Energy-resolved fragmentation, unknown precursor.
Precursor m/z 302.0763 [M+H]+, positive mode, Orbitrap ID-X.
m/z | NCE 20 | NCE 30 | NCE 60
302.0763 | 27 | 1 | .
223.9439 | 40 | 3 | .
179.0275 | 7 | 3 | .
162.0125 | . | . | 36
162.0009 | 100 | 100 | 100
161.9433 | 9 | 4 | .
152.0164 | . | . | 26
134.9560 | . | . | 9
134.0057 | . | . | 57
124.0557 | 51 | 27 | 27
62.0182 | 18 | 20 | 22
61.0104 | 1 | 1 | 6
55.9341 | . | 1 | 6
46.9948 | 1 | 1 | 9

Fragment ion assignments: 162.0009 C8H4NOS+, 134.0057 C7H4NS+, 124.0557 C7H7FN+
Formula: C15H12FN3OS
Report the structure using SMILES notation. CC(NC(=O)c1ccc2ncsc2c1)c1ncccc1F
